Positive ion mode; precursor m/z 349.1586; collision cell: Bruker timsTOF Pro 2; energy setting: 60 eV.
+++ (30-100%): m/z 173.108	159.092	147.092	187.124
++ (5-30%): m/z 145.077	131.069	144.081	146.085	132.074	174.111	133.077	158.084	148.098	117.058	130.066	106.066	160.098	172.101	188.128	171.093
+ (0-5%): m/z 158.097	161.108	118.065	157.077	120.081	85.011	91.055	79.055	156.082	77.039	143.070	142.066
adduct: [M+H]+
neutral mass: 348.1508
precursor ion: C18H25N2O3S+
formula: C18H24N2O3S
smiles: Cc1cccc2c1N(C1CC1)CCN2C(=O)C1CCCCS1(=O)=O
